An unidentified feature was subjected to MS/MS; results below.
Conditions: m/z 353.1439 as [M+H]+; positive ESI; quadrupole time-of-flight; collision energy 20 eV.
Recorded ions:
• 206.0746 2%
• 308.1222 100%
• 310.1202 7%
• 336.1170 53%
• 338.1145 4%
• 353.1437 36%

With [M+H]+ as the ion type, we get M = 353.1439 - 1.0073 = 352.1366.
Accurate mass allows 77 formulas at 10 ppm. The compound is C19H20N4OS (+2.4 ppm, 12 rings plus double bonds).
So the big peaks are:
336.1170 C19H18N3OS+, loss of ammonia (H3N)
308.1222 C18H18N3S+, loss of formamide (or NH3 + CO) (CH3NO)
Fragmentation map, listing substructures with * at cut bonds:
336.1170 *C(=O)C(Cc1ccccc1)Sc1nnc(-c2ccc(CC)cc2)[nH]1
308.1222 *C(Cc1ccccc1)Sc1nnc(-c2ccc(CC)cc2)[nH]1
Identified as 2-{[5-(4-ethylphenyl)-4H-1,2,4-triazol-3-yl]sulfanyl}-3-phenylpropanamide (C19H20N4OS); SMILES: CCc1ccc(-c2nnc(SC(Cc3ccccc3)C(N)=O)[nH]2)cc1
Spatial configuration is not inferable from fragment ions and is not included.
